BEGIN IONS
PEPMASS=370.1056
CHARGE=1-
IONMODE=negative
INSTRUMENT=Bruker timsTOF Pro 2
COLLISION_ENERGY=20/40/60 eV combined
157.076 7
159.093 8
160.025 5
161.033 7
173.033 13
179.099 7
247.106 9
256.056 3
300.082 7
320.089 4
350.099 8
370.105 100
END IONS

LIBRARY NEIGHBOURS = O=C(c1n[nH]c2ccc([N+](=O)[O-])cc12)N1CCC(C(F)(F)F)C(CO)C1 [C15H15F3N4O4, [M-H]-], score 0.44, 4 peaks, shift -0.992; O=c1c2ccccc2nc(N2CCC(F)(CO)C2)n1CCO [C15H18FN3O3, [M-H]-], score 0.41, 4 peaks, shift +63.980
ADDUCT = [M-H]-
CANDIDATE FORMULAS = C19H13N7O2 (-0.5 ppm), C13H20F3N3O4S (+0.6 ppm), C14H21F4N3S2 (+4.2 ppm), C9H20F3N3O9 (-6.2 ppm), C12H22ClN3O8 (+9.0 ppm); 107 CHNOPSFCl formulas within 10 ppm
FORMULA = C13H20F3N3O4S
FRAGMENTS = 350.099 C13H18F2N3O4S-; 247.106 C11H14F3N2O-; 173.033 C7H4F3N2-
SMILES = CC(C)(CO)CNc1ncc(S(=O)(=O)NCCO)cc1C(F)(F)F
